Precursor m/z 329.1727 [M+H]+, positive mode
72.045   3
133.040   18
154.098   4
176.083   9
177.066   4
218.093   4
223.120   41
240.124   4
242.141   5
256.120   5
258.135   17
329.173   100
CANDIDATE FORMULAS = C16H20N6O2 (+2.0 ppm), C14H25N4O3P (-3.1 ppm), C8H25ClN10S (-5.7 ppm); 45 CHNOPSFCl formulas within 10 ppm
FORMULA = C16H20N6O2
FRAGMENTS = 258.135 C13H16N5O+, 223.120 C10H15N4O2+, 133.040 C7H5N2O+
RDBE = 10
GROUPS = amide, nitrile, morpholine
SMILES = CCCc1n[nH]c(C2CN(C(=O)c3cc(C#N)cn3C)CCO2)n1
INSTRUMENT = Bruker timsTOF Pro 2
COLLISION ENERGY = 20 eV
CCS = 182.5
